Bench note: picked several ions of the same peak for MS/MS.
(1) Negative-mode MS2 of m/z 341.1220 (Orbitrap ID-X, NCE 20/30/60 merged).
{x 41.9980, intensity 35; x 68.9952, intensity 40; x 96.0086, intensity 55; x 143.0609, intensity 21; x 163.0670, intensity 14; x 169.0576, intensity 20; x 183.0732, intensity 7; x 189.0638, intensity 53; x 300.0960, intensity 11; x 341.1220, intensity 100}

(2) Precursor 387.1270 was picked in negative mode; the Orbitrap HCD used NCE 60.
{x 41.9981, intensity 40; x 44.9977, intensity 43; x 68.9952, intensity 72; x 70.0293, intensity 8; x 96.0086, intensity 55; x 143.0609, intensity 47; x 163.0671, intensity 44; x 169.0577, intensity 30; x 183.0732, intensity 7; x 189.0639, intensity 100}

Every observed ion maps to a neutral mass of 342.1293 from 341.1220 as [M-H]-, 342.1288 from 387.1270 as [M+HCOO]-.
Suggest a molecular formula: C15H17F3N4O2. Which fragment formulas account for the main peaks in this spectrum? from the [M-H]- precursor, 189.0638 C8H8F3N2-, 169.0576 C8H7F2N2-, 143.0609 C9H7N2-, 68.9952 CF3-, 41.9980 CNO-. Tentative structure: Cc1cc(CNC(=O)Cn2nc(C(F)(F)F)c3c2CCCC3)on1.
